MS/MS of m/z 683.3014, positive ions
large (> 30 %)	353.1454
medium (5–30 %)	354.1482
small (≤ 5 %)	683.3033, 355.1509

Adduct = [2M+Na]+
Formula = C16H21F3N2O2
Rdbe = 6
Instrument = Bruker timsTOF Pro 2
Collision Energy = 20 eV
Ccs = 249.1
